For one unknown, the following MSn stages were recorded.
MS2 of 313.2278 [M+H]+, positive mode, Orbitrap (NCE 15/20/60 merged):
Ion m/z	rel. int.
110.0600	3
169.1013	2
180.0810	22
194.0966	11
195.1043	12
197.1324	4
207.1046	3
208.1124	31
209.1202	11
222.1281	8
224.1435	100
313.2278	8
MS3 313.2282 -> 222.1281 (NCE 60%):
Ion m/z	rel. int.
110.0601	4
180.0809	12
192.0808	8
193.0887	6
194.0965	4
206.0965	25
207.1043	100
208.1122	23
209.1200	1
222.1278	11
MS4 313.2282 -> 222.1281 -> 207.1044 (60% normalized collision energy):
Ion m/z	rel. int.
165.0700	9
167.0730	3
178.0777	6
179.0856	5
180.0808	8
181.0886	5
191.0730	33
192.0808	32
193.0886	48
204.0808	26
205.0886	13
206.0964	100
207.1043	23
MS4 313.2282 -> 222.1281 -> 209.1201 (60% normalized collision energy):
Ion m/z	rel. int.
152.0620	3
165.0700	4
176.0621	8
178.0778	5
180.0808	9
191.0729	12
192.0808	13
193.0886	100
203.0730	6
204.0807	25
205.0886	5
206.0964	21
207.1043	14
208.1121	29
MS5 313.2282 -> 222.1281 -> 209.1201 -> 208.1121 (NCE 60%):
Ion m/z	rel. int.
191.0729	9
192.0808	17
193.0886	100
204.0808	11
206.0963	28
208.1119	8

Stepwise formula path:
C20H29N2O+ -(C4H13NO)-> C16H16N+ -(CH3)-> C15H13N+
C20H29N2O+ -(C4H13NO)-> C16H16N+ -(CH)-> C15H15N+ -(H)-> C15H14N+
Formula: C20H28N2O
Smiles: c1cc(C(OCCN(C)C)c2c(CC)cccc2CC)ccn1
